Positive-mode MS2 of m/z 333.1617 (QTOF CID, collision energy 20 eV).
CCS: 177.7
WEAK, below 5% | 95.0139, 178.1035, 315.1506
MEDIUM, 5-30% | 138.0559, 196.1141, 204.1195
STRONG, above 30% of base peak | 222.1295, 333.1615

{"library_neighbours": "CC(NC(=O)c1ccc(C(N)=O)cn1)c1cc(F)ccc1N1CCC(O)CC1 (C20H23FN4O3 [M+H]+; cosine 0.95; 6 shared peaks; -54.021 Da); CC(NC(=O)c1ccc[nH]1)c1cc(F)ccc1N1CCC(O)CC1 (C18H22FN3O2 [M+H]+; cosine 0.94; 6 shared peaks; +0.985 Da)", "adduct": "[M+H]+", "formula": "C18H21FN2O3", "fragments": "222.1295 C13H17FNO+, 204.1195 C13H15FN+, 196.1141 C11H15FNO+, 178.1035 C11H13FN+", "smiles": "o1cccc1C(=O)NC(C)c1cc(F)ccc1N1CCC(O)CC1"}
